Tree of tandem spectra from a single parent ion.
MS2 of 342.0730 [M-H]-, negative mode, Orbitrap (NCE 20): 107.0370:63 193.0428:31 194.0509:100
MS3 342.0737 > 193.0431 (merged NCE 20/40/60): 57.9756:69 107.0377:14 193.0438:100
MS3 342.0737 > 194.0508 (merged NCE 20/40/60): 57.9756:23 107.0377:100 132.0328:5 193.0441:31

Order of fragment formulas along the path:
C17H16N3OS2- -(C8H7NS)-> C9H9N2OS-
C17H16N3OS2- -(C8H6NS)-> C9H10N2OS-
FORMULA: C17H17N3OS2
SMILES: c1ccc2sc(COc3ccc(NC(=S)NCC)cc3)nc2c1
